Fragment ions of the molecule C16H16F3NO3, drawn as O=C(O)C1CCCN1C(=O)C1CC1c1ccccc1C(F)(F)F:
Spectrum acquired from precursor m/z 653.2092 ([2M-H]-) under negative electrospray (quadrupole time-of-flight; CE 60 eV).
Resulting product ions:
m_z = [69.000,114.055,145.046,211.038,222.095,282.111]
intensity = [0.07,0.09,0.03,1.00,0.07,0.52]
Collision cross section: 235.6
